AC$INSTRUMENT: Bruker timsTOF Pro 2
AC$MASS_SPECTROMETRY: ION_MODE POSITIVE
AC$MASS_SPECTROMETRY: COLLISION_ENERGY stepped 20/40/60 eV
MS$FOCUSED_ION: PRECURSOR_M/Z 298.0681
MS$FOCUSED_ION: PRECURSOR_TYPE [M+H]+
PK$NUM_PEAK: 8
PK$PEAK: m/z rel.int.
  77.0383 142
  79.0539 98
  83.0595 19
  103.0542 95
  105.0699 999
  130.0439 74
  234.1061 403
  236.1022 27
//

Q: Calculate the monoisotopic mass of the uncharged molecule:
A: 297.0606
Q: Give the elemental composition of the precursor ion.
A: C12H16N3O2S2+
Q: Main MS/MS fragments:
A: 105.0699 C8H9+, 79.0539 C6H7+, 77.0383 C6H5+
Q: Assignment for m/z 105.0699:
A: C8H9+
Q: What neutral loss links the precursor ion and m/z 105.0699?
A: C4H7N3O2S2
Q: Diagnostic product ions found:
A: 77.0383 = phenyl
Q: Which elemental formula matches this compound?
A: C12H15N3O2S2
Q: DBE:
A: 7
Q: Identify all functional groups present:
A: aniline nitrogen, sulfonamide, benzene ring
Q: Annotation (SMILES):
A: CCc1nnc(NS(=O)(=O)Cc2ccccc2C)s1
